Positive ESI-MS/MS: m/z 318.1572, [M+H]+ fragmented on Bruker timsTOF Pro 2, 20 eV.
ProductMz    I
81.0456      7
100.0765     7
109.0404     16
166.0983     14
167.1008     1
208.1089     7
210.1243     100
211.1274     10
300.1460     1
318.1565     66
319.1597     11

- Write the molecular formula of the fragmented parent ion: C15H20N5O3+
- Fragmentation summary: 210.1243 C10H16N3O2+, 166.0983 C8H12N3O+, 109.0404 C5H5N2O+, 100.0765 C5H10NO+, 81.0456 C4H5N2+
- Assign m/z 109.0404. C5H5N2O+
- Hallmark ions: 100.0765 = methylene-morpholinium
- Top-ranked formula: C15H19N5O3
- Please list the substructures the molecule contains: amide, morpholine, pyrazole
- Please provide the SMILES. CC1CN(C(=O)Cc2ccn[nH]2)CC(c2nc(C3CC3)no2)O1
- What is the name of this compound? 1-[(2R,6R)-2-(3-cyclopropyl-1,2,4-oxadiazol-5-yl)-6-methylmorpholin-4-yl]-2-(1H-pyrazol-5-yl)ethan-1-one
